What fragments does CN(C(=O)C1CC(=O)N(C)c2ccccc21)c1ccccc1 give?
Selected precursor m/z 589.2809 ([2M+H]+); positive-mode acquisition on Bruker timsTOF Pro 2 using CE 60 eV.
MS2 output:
mz:160.076 int:100 [C10H10NO+]
mz:108.082 int:12 [C7H10N+]
mz:132.080 int:6 [C9H10N+]
CCS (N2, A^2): 237.3
